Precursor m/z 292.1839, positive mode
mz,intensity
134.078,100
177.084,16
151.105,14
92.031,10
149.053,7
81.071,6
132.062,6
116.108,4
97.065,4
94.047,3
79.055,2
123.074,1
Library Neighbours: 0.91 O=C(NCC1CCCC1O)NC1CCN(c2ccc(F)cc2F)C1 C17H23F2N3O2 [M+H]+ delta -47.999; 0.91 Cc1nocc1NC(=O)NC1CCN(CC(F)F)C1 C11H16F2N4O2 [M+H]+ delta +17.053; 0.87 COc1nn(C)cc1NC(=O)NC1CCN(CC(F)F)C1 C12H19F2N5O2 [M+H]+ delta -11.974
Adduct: [M+H]+
Formula: C13H23F2N3O2
Groups: tertiary amine, urea, pyrrolidine
Smiles: O=C(NCC1CCCOC1)NC1CCN(CC(F)F)C1
Instrument: Bruker timsTOF Pro 2
Collision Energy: 40 eV
Ccs: 165.9
